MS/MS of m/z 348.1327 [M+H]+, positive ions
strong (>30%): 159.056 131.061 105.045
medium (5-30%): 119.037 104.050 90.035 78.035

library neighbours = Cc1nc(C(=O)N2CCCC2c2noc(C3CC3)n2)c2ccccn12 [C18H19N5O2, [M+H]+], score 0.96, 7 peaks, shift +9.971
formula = C18H16F3N3O
precursor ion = C18H17F3N3O+
fragments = 159.056 C9H7N2O+
rdbe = 11
smiles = Cc1nc(C(=O)N(C)Cc2cccc(C(F)(F)F)c2)c2ccccn12
instrument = Bruker timsTOF Pro 2
collision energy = 60 eV
ccs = 176.2
